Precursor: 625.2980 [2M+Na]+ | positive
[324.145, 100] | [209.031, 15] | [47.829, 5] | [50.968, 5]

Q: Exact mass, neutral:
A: 301.1539
Q: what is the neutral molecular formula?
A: C15H19N5O2
Q: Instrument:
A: Bruker timsTOF Pro 2
Q: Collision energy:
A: 40 eV
Q: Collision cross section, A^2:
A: 234.1
